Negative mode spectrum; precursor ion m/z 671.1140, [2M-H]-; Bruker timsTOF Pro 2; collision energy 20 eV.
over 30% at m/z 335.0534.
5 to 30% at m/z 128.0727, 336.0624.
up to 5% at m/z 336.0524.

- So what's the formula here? C15H16N2O3S2
- Precursor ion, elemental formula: C30H31N4O6S4-
- Which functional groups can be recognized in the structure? carboxylic acid; amide; piperidine; thiophene; thiazole
- Putative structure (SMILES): O=C(O)C1CCCN(C(=O)Cc2csc(-c3cccs3)n2)C1
